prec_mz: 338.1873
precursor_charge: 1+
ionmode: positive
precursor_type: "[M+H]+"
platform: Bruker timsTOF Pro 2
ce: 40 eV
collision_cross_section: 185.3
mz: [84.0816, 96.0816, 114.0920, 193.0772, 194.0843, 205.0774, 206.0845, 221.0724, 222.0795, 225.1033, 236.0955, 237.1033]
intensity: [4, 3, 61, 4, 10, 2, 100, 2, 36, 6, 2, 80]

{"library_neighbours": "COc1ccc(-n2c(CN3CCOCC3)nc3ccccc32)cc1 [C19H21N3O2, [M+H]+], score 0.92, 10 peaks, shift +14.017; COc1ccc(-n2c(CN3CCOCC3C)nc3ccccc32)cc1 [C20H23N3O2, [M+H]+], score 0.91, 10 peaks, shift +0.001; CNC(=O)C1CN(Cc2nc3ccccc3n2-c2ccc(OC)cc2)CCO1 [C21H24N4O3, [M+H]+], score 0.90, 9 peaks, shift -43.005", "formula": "C20H23N3O2", "smiles": "COc1ccc(-n2c(CN3CCOC(C)C3)nc3ccccc32)cc1", "name": "1-(4-methoxyphenyl)-2-[(2-methylmorpholin-4-yl)methyl]-1H-1,3-benzodiazole"}
